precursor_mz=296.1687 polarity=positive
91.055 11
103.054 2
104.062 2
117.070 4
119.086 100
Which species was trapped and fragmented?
[M+H]+
Neutral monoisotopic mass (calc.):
295.1606
Possible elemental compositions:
C11H20F3N5O (-1.9 ppm), C16H25NO2S (+2.8 ppm), C11H23F2N5S (-9.5 ppm); 13 CHNOPSFCl formulas within 10 ppm
Give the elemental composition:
C16H25NO2S
Write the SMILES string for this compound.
Cc1ccc(C)c(CS(=O)C(C)C(=O)NC(C)(C)C)c1
Instrument:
Bruker timsTOF Pro 2
Which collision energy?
40 eV
Collision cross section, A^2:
166.9
